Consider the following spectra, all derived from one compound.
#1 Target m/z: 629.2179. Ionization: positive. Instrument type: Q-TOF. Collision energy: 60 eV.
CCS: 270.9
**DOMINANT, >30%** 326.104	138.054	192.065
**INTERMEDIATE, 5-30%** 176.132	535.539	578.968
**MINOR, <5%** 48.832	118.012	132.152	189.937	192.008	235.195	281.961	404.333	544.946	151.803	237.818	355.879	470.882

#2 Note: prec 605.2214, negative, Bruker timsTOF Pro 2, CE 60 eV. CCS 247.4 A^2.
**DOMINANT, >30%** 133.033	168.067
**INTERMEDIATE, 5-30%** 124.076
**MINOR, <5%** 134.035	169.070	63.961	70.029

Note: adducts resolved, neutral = 303.1143 from 629.2179 as [2M+Na]+; 303.1143 from 605.2214 as [2M-H]-.
Provide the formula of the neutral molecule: C13H21NO5S. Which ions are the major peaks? from the [2M-H]- precursor, 168.067 C8H10NO3-; 133.033 C5H9O2S-; 124.076 C7H10NO-. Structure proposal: O=C(O)C1CCN(C(=O)CCS(=O)(=O)C2CCCC2)C1.
